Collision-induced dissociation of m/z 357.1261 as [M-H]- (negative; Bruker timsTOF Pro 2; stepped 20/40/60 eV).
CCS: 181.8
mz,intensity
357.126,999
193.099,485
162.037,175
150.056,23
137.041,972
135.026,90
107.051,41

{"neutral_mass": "358.1329", "precursor_ion": "C19H18FN2O4-", "fragments": "193.099 C10H13N2O2-, 162.037 C9H5FNO-, 137.041 C8H6FO-, 135.026 C8H4FO-, 107.051 C7H7O-", "formula": "C19H19FN2O4", "rdbe": "11", "groups": "amide; methoxy; benzene ring; aryl fluoride", "smiles": "COc1cccc(C(=O)NCCNC(=O)C2Cc3cc(F)ccc3O2)c1"}
